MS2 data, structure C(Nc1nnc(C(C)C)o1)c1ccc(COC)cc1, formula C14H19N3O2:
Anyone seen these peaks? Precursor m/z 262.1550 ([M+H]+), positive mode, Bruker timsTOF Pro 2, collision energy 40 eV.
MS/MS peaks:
65.039, 3; 77.039, 16 [C6H5+]; 79.054, 24 [C6H7+]; 91.055, 100 [C7H7+]; 103.055, 39 [C8H7+]; 105.070, 89 [C8H9+]; 107.086, 7 [C8H11+]; 115.055, 4 [C9H7+]; 118.066, 3 [C8H8N+]; 119.050, 40 [C8H7O+]; 120.057, 22 [C6H6N3+]; 135.081, 74 [C9H11O+]
Collision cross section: 164.6
